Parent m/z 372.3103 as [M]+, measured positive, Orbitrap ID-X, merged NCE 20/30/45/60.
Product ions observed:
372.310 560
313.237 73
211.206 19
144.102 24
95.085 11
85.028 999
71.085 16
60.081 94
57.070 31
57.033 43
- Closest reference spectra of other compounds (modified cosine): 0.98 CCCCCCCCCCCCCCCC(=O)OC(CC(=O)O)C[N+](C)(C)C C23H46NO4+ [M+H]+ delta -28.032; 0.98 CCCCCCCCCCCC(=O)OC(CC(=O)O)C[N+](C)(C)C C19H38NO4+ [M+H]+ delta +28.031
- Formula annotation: C21H42NO4+
- Formula, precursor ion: C21H42NO4+
- Exercise: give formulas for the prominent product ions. 313.237 C18H33O4+; 85.028 C4H5O2+; 60.081 C3H10N+; 57.070 C4H9+; 57.033 C3H5O+
- Chemical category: Organic nitrogen compounds > Organonitrogen compounds > Quaternary ammonium salts
- Predicted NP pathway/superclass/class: Fatty acids; Fatty esters
- Identify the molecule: Tetradecanoylcarnitine
- Canonical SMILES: CCCCCCCCCCCCCC(=O)OC(CC(=O)O)C[N+](C)(C)C
